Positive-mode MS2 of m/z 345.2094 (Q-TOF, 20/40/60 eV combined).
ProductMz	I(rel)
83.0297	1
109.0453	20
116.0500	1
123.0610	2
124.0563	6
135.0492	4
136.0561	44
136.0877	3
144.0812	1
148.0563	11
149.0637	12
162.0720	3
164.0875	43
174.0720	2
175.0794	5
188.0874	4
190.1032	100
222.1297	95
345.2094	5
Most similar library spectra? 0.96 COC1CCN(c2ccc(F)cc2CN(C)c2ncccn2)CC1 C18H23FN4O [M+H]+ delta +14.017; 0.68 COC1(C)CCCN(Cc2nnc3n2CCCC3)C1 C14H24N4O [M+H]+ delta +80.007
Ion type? [M+H]+
Which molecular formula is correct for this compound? C19H25FN4O
Fragmentation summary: 222.1297 C13H17FNO+, 190.1032 C12H13FN+, 164.0875 C10H11FN+, 149.0637 C9H8FN+, 148.0563 C9H7FN+, 136.0561 C8H7FN+, 124.0563 C7H7FN+, 109.0453 C7H6F+
What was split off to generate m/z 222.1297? C6H9N3
Notable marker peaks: 109.0453 = fluorobenzyl
Which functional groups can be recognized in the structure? methoxy, aniline nitrogen, benzene ring, piperidine, pyrimidine, aryl fluoride
Structure, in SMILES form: COC1CCN(c2ccc(F)cc2CN(C)c2nccc(C)n2)CC1
